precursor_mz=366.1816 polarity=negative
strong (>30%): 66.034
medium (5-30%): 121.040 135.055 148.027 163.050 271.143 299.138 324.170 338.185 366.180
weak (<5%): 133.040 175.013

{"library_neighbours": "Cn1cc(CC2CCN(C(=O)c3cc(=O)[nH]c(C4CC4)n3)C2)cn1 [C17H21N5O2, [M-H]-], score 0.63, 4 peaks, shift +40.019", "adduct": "[M-H]-", "neutral_mass": "367.1896", "formula": "C21H25N3O3", "fragments": "299.138 C17H19N2O3-, 163.050 C8H7N2O2-, 135.055 C7H7N2O-, 121.040 C6H5N2O-, 66.034 C4H4N-", "groups": "amide, lactam, benzene ring", "smiles": "O=C(CC1(Cn2cccc2)CCCCC1)Nc1ccc2c(c1)OCC(=O)N2", "instrument": "Orbitrap ID-X", "collision_energy": "NCE 45%"}
